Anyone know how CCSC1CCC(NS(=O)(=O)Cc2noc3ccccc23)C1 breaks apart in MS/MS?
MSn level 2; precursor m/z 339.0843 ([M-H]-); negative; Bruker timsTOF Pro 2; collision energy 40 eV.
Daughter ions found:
63.9627  42, 93.0345  116, 106.0427  194, 118.0305  999, 120.0448  22, 132.0442  25, 134.0609  111
Collision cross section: 177.0
